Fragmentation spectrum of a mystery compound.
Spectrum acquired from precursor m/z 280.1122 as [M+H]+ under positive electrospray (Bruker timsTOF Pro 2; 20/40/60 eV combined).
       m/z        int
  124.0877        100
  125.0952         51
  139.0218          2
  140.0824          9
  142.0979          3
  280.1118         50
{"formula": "C13H17N3O2S", "smiles": "CCc1nnc(CS(=O)(=O)c2ccc(C)cc2)n1C"}
